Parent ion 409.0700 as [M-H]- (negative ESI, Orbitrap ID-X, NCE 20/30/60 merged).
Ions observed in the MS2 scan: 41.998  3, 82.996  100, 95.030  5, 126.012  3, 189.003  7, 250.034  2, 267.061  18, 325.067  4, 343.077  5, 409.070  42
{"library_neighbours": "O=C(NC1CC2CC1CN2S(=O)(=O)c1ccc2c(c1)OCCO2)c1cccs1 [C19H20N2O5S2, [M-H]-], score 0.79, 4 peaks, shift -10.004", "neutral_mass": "410.0770", "candidate_formulas": "C16H19ClF3N2O3P (-0.3 ppm), C18H19FN2O4S2 (+0.6 ppm), C10H24ClN4O7PS (-4.7 ppm), C19H20FO5PS (+4.8 ppm), C12H16ClFN6O7 (+4.8 ppm); 127 CHNOPSFCl formulas within 5 ppm", "formula": "C18H19FN2O4S2", "fragments": "325.067 C14H14FN2O4S-; 267.061 C12H12FN2O2S-; 189.003 C7H6FO3S-; 95.030 C6H4F-; 82.996 C4H3S-; 41.998 CNO-", "diagnostic_ions": "41.998 = cyanate", "smiles": "COc1ccc(F)cc1S(=O)(=O)N1CC2CC1CC2NC(=O)c1cccs1"}
